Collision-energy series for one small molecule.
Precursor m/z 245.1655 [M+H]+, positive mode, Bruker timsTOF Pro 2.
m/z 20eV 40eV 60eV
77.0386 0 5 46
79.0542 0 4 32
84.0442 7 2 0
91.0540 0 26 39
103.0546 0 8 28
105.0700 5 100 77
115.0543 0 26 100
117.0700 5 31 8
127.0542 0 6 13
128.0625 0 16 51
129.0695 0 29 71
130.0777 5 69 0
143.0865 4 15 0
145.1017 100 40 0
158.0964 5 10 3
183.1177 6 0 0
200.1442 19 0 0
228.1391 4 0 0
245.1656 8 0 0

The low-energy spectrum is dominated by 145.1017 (C11H13+), the high-energy spectrum by 115.0543 (C9H7+).
1. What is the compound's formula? C15H20N2O
2. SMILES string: Cc1cccc(C2CC(NC3(C(N)=O)CC3)C2)c1
3. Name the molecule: 1-{[3-(3-methylphenyl)cyclobutyl]amino}cyclopropane-1-carboxamide
